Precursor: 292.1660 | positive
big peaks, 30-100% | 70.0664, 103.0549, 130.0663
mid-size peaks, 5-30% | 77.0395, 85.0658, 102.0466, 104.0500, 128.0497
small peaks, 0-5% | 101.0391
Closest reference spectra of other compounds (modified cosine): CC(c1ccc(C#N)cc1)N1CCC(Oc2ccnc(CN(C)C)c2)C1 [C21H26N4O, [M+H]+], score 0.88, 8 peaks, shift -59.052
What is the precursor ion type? [M+H]+
What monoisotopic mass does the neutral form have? 291.1583
Formulas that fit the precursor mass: C8H21N9OS (-0.9 ppm), C15H21N3O3 (+1.5 ppm), C9H22N7O2P (+5.0 ppm), C13H18FN7 (-7.0 ppm); 14 CHNOPSFCl formulas within 10 ppm
What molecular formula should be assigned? C15H21N3O3
Hallmark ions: 77.0395 = phenyl
Can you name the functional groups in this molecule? alcohol, methoxy, nitrile, urea, benzene ring
Suggested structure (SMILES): COCC(C)(O)CNC(=O)NC(C)c1cccc(C#N)c1
Which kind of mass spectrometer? Bruker timsTOF Pro 2
Which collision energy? 60 eV
Collision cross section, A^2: 169.5
